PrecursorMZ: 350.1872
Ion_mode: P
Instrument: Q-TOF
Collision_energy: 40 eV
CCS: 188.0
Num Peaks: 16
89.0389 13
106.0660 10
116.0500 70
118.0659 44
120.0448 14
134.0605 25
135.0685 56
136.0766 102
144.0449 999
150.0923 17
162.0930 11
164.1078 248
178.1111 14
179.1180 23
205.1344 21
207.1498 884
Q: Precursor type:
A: [M+H]+
Q: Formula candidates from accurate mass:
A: C9H26F2N7O3P (-1.0 ppm), C10H26ClF2N7O2 (-1.5 ppm), C21H23N3O2 (+2.6 ppm), C11H21F2N9O2 (+3.7 ppm); 38 CHNOPSFCl formulas within 10 ppm
Q: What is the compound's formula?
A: C21H23N3O2
Q: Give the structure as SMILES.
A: CCOc1ccccc1N1CCN(C(=O)c2c[nH]c3ccccc23)CC1
